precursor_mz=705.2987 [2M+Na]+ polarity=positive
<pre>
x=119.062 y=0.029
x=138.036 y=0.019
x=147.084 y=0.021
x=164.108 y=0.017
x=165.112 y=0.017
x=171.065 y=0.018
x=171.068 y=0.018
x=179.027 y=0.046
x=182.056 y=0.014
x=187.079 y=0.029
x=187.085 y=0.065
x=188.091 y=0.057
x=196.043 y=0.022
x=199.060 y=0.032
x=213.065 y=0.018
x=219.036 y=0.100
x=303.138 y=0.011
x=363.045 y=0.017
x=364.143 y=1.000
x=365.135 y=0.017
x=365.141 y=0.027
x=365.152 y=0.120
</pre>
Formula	C19H20FN3O2
Precursor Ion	C38H40F2N6NaO4+
Smiles	O=C(CNC(=O)NC1CC1c1cccc(F)c1)NCc1ccccc1
Instrument	Bruker timsTOF Pro 2
Collision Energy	60 eV
Ccs	261.0
